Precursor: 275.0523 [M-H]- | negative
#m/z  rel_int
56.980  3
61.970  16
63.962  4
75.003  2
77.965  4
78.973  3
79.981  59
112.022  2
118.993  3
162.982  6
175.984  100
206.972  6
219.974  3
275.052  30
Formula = C10H16N2O3S2
Fragments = 175.984 C5H6NO2S2-, 79.981 H2NO2S-, 78.973 HNO2S-, 77.965 NO2S-, 63.962 O2S-, 61.970 NOS-
Smiles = CCC(C)NC(=O)c1cc(S(N)(=O)=O)c(C)s1
Instrument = Orbitrap ID-X
Collision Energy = stepped or merged NCE 20/30/60
